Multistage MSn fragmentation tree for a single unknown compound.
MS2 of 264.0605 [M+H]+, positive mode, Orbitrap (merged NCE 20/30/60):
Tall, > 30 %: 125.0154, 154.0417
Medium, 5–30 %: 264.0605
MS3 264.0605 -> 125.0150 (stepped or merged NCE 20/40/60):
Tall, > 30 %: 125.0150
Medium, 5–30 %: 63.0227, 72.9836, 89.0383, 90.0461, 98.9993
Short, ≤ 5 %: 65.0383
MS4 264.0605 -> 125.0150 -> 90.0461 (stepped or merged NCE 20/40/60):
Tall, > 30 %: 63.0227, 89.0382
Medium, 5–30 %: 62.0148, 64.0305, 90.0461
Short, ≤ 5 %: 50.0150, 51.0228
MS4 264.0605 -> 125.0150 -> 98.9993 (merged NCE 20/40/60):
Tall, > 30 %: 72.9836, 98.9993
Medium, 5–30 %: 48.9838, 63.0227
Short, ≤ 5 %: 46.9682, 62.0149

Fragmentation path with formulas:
C14H15ClNS+ -(C7H9NS)-> C7H6Cl+ -(Cl)-> C7H6+
C14H15ClNS+ -(C7H9NS)-> C7H6Cl+ -(C2H2)-> C5H4Cl+
- Molecular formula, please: C14H14ClNS
- Compound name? ticlopidine
- Can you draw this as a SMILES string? Clc1ccccc1CN1CCc2sccc2C1
